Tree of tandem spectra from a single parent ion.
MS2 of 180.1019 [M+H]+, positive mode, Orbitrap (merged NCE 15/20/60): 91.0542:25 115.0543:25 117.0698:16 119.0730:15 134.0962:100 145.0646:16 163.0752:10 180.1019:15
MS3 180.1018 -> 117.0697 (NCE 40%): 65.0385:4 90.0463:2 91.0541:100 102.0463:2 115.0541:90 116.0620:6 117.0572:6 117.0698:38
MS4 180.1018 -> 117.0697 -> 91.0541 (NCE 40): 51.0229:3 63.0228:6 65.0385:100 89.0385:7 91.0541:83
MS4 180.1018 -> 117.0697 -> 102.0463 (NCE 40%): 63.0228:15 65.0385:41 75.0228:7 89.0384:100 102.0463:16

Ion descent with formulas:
C10H14NO2+ -(CH5NO2)-> C9H9+ -(C2H2)-> C7H7+
C10H14NO2+ -(CH5NO2)-> C9H9+ -(CH3)-> C8H6+
formula	C10H13NO2
smiles	Cc1ccccc1CC(N)C(=O)O
name	2-Amino-3-(o-tolyl)propanoic acid
